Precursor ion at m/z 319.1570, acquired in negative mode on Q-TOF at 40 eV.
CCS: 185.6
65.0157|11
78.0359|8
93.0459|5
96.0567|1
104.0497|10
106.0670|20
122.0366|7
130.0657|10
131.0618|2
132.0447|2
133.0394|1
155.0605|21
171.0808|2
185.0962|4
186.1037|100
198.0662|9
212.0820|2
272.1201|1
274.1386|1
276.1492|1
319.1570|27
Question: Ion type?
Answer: [M-H]-
Question: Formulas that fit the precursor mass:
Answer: C19H20N4O (+1.8 ppm), C14H20F4N4 (+5.8 ppm), C18H24O5 (+5.9 ppm); 30 CHNOPSFCl formulas within 10 ppm
Question: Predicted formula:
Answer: C19H20N4O
Question: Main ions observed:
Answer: 198.0662 C11H8N3O-, 186.1037 C11H12N3-, 155.0605 C10H7N2-, 122.0366 C5H4N3O-, 106.0670 C7H8N-, 104.0497 C7H6N-, 78.0359 C5H4N-
Question: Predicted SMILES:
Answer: Cc1ccc(-n2nc(C)cc2NC(=O)CCc2ccncc2)cc1
